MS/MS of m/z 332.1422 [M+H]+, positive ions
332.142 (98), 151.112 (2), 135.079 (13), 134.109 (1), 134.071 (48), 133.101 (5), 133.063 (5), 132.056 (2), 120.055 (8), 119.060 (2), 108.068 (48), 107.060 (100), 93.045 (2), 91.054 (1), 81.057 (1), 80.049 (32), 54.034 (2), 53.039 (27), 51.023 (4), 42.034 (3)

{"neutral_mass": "331.1354", "formula": "C17H21N3O2S", "fragments": "135.079 C7H9N3+; 134.071 C7H8N3+; 133.101 C10H13+; 133.063 C7H7N3+; 120.055 C6H6N3+; 108.068 C6H8N2+; 107.060 C6H7N2+", "rdbe": "9", "smiles": "Cc1cc(C)c(C)c(S(=O)(=O)N2CCc3ncncc3C2)c1C", "instrument": "Orbitrap ID-X, MSn scans merged into one pseudo-MS2", "collision_energy": "NCE 20/40/45/60 merged"}
